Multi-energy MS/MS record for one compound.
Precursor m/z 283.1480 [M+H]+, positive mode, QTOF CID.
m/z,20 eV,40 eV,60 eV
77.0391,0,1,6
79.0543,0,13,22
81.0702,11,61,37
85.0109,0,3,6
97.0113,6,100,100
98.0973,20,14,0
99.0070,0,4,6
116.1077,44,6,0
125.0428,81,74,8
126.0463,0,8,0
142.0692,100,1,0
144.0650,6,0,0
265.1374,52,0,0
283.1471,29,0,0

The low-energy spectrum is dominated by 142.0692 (C7H12NS+), the high-energy spectrum by 97.0113 (C5H5S+).
Fragments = 265.1374 C14H21N2OS+; 142.0692 C7H12NS+; 125.0428 C7H9S+; 116.1077 C6H14NO+; 98.0973 C6H12N+; 97.0113 C5H5S+; 81.0702 C6H9+; 79.0543 C6H7+
Formula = C14H22N2O2S
Name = 3-[(3-hydroxycyclopentyl)methyl]-1-[2-(thiophen-3-yl)propyl]urea
Smiles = CC(CNC(=O)NCC1CCC(O)C1)c1ccsc1
